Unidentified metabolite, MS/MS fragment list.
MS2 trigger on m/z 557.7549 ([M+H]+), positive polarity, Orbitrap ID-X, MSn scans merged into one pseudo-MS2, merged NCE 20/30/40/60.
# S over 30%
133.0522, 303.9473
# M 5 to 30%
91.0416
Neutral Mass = 556.7482
Precursor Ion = C9H7I3NO3+
Fragments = 303.9473 C9H7INO3+
Formula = C9H6I3NO3
Rdbe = 6
Class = Benzoic acids and derivatives
Groups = carboxylic acid; amide; benzene ring
Smiles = CC(=O)Nc1c(I)cc(I)c(C(=O)O)c1I
Name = Acetrizoic acid
